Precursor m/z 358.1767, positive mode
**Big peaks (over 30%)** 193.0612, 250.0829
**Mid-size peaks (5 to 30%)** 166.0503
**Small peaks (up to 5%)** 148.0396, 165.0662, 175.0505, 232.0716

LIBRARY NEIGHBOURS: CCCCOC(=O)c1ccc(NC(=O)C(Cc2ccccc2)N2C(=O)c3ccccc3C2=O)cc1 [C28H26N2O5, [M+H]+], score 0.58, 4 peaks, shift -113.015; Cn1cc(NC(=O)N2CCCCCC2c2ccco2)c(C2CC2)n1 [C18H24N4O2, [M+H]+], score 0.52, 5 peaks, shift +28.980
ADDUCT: [M+H]+
FORMULA: C19H23N3O4
PRECURSOR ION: C19H24N3O4+
SMILES: c1nc2c(c(C)c1C(=O)OCC1CC=CCC1C)c(=O)n(C)c(=O)n2C
NAME: (6-methylcyclohex-3-en-1-yl)methyl 1,3,5-trimethyl-2,4-dioxo-1H,2H,3H,4H-pyrido[2,3-d]pyrimidine-6-carboxylate
INSTRUMENT: Bruker timsTOF Pro 2
COLLISION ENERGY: 40 eV
CCS: 192.1
